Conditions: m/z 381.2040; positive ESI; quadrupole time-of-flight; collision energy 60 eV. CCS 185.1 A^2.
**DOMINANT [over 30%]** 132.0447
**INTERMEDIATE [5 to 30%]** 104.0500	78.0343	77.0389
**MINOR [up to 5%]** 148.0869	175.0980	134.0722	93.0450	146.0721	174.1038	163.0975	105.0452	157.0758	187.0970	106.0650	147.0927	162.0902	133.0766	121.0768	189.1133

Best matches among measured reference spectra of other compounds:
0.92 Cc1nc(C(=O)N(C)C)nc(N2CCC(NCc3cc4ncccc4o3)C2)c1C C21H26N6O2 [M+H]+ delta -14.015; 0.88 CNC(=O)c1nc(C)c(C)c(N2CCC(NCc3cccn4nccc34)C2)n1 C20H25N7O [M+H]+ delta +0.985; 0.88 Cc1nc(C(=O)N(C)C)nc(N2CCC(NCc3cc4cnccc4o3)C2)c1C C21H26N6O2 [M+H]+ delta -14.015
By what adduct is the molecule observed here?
[M+H]+
What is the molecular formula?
C20H24N6O2
Peak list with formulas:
132.0447 C8H6NO+; 104.0500 C7H6N+; 78.0343 C5H4N+
Which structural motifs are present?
amide; secondary amine; pyridine; pyrrolidine; furan; pyrimidine
What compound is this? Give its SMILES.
CNC(=O)c1nc(C)c(C)c(N2CCC(NCc3cc4cccnc4o3)C2)n1
Which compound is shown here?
4-[(3R)-3-[({furo[2,3-b]pyridin-2-yl}methyl)amino]pyrrolidin-1-yl]-N,5,6-trimethylpyrimidine-2-carboxamide
